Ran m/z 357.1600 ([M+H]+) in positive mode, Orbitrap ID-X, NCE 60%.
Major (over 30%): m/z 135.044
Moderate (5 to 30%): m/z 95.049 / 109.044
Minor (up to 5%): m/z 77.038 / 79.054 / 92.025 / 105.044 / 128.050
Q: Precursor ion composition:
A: C20H22FN2O3+
Q: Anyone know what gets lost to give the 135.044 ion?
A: C12H15FN2O
Q: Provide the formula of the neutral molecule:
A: C20H21FN2O3
Q: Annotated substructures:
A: amide; lactam; methoxy; benzene ring; aryl fluoride
Q: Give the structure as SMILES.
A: O(C)c1ccccc1C(=O)NCC1CC(=O)N(Cc2ccc(F)cc2)C1
